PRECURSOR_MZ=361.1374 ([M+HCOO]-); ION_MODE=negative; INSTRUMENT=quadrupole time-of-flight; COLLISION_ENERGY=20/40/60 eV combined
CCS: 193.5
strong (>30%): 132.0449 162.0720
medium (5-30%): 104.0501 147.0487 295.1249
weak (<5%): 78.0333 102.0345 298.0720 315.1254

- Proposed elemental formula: C18H18F2N2O
- Top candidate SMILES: c1cc(F)cc(F)c1C1(CNC(=O)CCc2ccncc2)CC1
